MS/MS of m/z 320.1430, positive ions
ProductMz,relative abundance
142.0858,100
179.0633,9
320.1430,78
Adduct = [M+H]+
Candidate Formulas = C16H21N3O2S (+0.9 ppm), C12H24ClF2NO4 (-1.5 ppm), C14H23FNO4P (+2.7 ppm); 23 CHNOPSFCl formulas within 5 ppm
Formula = C16H21N3O2S
Fragments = 179.0633 C9H11N2S+; 142.0858 C7H12NO2+
Rdbe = 8
Groups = amide; thiophene; pyrazole
Smiles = Cc1nn(CCNC(=O)C2CCOC2)c(C)c1-c1cccs1
Instrument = Orbitrap ID-X
Collision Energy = NCE 20
